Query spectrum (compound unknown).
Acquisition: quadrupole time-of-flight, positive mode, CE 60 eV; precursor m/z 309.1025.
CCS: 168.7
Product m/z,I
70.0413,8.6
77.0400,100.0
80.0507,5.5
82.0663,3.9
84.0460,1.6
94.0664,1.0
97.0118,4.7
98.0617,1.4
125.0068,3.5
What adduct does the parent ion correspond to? [M+H]+. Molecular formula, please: C13H16N4O3S. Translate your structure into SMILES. n1(CC2(O)CCN(S(=O)(=O)c3ccccc3)C2)ccnn1.
